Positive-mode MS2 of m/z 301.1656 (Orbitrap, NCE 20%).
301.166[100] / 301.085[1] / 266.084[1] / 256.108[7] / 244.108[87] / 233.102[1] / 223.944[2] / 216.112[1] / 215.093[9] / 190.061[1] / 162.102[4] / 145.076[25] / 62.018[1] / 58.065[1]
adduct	[M+H]+
neutral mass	300.1586
formula	C16H20N4O2
fragments	256.108 C14H14N3O2+; 244.108 C13H14N3O2+; 145.076 C9H9N2+
smiles	CCN1CC(C(=O)NCc2nc3ccccc3n2C)CC1=O
